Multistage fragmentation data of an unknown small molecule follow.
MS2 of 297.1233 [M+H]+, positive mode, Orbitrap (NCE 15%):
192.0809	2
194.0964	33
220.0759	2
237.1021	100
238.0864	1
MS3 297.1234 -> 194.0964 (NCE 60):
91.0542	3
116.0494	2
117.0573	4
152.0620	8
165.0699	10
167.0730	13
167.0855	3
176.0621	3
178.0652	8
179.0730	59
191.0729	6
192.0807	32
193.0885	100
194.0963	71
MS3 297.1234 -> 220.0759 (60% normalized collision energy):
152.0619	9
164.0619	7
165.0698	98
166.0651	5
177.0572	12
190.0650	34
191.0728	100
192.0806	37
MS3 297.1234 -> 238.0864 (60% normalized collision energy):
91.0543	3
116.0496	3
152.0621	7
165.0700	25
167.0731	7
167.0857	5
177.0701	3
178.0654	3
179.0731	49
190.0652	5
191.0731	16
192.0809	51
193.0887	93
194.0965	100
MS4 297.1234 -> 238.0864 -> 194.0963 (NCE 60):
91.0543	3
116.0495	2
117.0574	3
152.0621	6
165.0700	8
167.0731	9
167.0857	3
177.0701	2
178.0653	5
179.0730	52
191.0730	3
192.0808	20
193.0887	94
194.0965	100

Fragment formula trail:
C17H17N2O3+ -(C3H5NO3)-> C14H12N+
C17H17N2O3+ -(C2H7NO2)-> C15H10NO+
C17H17N2O3+ -(C2H5NO)-> C15H12NO2+ -(CO2)-> C14H12N+
Which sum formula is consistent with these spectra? C17H16N2O3. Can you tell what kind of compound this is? Dibenzazepines. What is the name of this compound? Eslicarbazepine acetate. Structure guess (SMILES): CC(=O)OC1Cc2ccccc2N(C(N)=O)c2ccccc21.
